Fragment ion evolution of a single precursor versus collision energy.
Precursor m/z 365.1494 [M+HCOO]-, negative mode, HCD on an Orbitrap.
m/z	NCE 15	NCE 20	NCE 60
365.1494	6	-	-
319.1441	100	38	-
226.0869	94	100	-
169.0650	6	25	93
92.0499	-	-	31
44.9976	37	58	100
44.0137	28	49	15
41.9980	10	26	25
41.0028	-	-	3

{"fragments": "319.1441 C20H19N2O2-; 226.0869 C14H12NO2-; 92.0499 C6H6N-; 44.0137 CH2NO-; 41.9980 CNO-", "formula": "C20H20N2O2", "smiles": "c1(NC(=O)NCCC(O)c2cccc3ccccc23)ccccc1"}
